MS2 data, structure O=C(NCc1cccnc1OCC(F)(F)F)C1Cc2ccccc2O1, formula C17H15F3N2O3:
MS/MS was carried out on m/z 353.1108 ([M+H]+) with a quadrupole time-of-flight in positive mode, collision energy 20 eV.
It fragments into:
# high
353.111 [C17H16F3N2O3+] / 190.048 [C8H7F3NO+]
# mid
178.048 [C7H7F3NO+] / 308.090
# low
119.050 [C8H7O+]
